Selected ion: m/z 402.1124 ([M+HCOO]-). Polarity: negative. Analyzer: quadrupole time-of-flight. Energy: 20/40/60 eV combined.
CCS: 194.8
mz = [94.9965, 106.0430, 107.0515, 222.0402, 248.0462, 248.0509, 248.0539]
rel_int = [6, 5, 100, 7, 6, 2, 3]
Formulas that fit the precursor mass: C16H21FNO5P (+0.2 ppm), C18H19N3O3S (-1.4 ppm), C12H18F3N3O6 (-1.6 ppm), C15H26ClF2NS2 (-6.0 ppm), C13H25ClNO6P (+9.5 ppm); 90 CHNOPSFCl formulas within 10 ppm
Molecular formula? C18H19N3O3S
What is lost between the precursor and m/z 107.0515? C12H13N3O4S
Connectivity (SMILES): Cc1ccccc1OCCNC(=O)CCc1nnc(-c2ccsc2)o1
